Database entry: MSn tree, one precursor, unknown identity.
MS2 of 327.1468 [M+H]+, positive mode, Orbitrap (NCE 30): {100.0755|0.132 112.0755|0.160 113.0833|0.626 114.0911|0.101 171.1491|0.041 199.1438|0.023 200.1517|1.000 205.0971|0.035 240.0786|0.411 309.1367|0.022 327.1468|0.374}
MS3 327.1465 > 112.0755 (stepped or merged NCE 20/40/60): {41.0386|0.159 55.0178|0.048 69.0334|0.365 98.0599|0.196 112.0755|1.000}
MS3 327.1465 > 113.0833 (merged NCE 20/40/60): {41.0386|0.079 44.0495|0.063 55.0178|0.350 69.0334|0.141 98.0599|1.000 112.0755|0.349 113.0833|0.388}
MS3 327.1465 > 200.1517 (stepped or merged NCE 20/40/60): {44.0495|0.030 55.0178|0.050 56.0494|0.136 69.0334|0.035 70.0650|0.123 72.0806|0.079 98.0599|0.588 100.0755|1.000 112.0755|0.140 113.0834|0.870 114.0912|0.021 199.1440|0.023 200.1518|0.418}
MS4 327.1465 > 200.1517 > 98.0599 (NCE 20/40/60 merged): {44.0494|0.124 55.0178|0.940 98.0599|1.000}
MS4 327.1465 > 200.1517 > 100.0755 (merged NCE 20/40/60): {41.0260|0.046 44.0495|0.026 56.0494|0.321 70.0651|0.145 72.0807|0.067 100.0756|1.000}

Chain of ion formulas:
C16H24ClN2O3+ -(C10H14ClNO2)-> C6H10NO+
C16H24ClN2O3+ -(C10H13ClNO2)-> C6H11NO+
C16H24ClN2O3+ -(C6H4ClO)-> C10H20N2O2+ -(C5H12NO)-> C5H8NO+
C16H24ClN2O3+ -(C6H4ClO)-> C10H20N2O2+ -(C5H10NO)-> C5H10NO+
- Molecular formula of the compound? C16H23ClN2O3
- Best-matching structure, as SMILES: CC(C)(Oc1ccc(Cl)cc1)C(=O)NCCN1CCOCC1
